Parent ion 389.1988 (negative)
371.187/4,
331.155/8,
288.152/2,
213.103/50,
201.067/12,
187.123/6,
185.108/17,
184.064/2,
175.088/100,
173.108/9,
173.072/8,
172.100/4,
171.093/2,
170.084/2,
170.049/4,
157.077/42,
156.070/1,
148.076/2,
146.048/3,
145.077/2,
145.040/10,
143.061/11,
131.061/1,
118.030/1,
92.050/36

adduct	[M-H]-
neutral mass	390.2056
candidate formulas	C20H35FO2S2 (-0.4 ppm), C16H26N10S (-0.5 ppm), C17H32Cl2N6 (-1.2 ppm), C23H26N4O2 (+1.3 ppm), C10H28F2N10O2S (-6.3 ppm); 76 CHNOPSFCl formulas within 10 ppm
formula	C23H26N4O2
fragments	213.103 C13H13N2O-, 185.108 C12H13N2-, 175.088 C10H11N2O-, 157.077 C10H9N2-, 92.050 C6H6N-
smiles	CCCCc1nc2ccccc2n1CC(=O)Nc1ccccc1C(=O)NC1CC1
name	2-[2-(2-butyl-1H-1,3-benzodiazol-1-yl)acetamido]-N-cyclopropylbenzamide
instrument	Bruker timsTOF Pro 2
collision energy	40 eV
ccs	198.7
